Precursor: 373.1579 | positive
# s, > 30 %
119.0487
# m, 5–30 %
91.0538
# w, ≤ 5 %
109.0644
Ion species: [M+H]+. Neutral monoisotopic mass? 372.1508. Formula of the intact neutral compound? C20H24N2O3S. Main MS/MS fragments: 119.0487 C8H7O+; 109.0644 C7H9O+; 91.0538 C7H7+. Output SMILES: COc1ccc(NC(=O)C(CCSC)NC(=O)c2ccc(C)cc2)cc1. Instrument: Orbitrap ID-X. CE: 60% (normalized).
